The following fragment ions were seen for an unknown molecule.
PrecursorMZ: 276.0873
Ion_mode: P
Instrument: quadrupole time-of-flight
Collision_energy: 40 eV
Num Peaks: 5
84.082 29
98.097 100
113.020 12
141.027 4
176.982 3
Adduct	[M+H]+
Formula	C12H15F2NO2S
Smiles	CC1CCN(S(=O)(=O)c2ccc(F)c(F)c2)CC1
